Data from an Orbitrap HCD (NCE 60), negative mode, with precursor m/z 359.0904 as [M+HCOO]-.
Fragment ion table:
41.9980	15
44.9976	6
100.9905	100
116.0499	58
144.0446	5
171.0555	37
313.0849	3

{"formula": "C16H15ClN4O", "smiles": "O=C(c1cc2ccccc2[nH]1)N1CC(Cn2cc(Cl)cn2)C1"}
